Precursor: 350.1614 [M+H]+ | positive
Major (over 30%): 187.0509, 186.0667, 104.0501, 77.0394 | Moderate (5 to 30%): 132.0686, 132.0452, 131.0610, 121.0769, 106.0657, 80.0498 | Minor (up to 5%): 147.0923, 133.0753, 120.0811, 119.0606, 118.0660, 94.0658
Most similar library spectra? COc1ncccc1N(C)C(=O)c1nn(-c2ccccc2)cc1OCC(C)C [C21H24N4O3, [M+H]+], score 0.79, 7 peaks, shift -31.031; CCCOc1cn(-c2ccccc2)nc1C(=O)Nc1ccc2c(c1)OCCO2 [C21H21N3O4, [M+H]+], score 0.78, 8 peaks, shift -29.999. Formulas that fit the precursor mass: C19H19N5O2 (+0.7 ppm), C13H25Cl2N7 (-2.1 ppm), C8H25ClFN9OS (-9.8 ppm); 54 CHNOPSFCl formulas within 10 ppm. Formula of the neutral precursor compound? C19H19N5O2. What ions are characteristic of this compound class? 77.0394 = phenyl. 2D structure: O=C(c1nn(-c2ccccc2)cc1O)N1CCNC(c2cccnc2)C1. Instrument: Bruker timsTOF Pro 2. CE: 60 eV. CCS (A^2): 185.8.
